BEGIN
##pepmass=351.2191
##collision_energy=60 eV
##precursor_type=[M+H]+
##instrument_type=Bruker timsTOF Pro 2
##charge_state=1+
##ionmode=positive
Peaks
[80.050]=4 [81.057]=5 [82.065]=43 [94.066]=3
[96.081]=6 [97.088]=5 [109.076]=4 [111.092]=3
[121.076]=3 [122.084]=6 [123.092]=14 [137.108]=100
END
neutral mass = 350.2107
precursor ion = C21H27N4O+
fragments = 137.108 C8H13N2+, 123.092 C7H11N2+, 122.084 C7H10N2+, 96.081 C6H10N+, 82.065 C5H8N+
formula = C21H26N4O
rdbe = 11
groups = amide; nitrile; benzene ring; pyrrolidine; pyrazole
smiles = Cc1nn(C)c(C)c1C(C)C(=O)N1CCCC1C(C#N)c1ccccc1
